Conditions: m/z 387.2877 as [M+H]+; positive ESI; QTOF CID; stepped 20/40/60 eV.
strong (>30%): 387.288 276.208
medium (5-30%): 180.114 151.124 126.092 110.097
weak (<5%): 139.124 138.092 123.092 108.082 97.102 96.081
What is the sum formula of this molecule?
C21H34N6O
Tentative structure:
CCn1c(C)nnc1CN1CCCC(Cc2nc(C3CCCCCC3)no2)C1
Identify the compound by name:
3-[(3-cycloheptyl-1,2,4-oxadiazol-5-yl)methyl]-1-[(4-ethyl-5-methyl-4H-1,2,4-triazol-3-yl)methyl]piperidine
